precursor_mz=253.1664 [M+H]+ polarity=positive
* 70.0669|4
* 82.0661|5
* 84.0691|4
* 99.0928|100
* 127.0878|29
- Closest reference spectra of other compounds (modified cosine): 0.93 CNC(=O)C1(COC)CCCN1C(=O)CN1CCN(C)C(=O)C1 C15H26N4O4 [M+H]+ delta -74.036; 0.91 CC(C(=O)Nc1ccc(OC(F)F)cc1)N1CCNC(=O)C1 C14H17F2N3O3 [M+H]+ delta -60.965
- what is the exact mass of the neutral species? 252.1586
- Formulas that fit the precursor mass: C12H20N4O2 (+2.0 ppm), C10H25N2O3P (-4.6 ppm), C11H25ClN2O2 (-5.3 ppm); 6 CHNOPSFCl formulas within 10 ppm
- Elemental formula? C12H20N4O2
- Annotate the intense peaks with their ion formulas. 127.0878 C6H11N2O+; 99.0928 C5H11N2+; 84.0691 C4H8N2+; 82.0661 C5H8N+; 70.0669 C4H8N+
- Contained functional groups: lactam; tertiary amine; piperazine
- Tentative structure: CC1C(=O)NCCN1Cc1nnc(C(C)(C)C)o1
- MS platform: Bruker timsTOF Pro 2
- Collision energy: 40 eV
- CCS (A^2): 166.2
